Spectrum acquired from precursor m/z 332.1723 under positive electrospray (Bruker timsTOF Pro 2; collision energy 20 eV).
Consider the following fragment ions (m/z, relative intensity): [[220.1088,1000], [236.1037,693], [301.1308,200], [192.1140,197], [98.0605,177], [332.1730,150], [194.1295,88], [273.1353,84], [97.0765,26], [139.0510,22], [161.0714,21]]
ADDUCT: [M+H]+
FORMULA: C16H21N5O3
SMILES: Cc1cc(CNC(=O)C2CC(=O)N(C)C2c2cnn(C)c2C)on1
